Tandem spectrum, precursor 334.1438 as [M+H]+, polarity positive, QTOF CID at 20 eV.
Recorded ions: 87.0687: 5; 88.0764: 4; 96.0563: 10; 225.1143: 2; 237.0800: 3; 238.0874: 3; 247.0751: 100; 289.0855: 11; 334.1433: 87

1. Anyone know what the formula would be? C16H20ClN5O
2. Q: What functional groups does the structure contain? amide; aniline nitrogen; benzene ring; aryl chloride
3. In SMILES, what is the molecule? CN(C)C(=O)CC1CN(Cc2cnn(C)n2)c2ccc(Cl)cc21
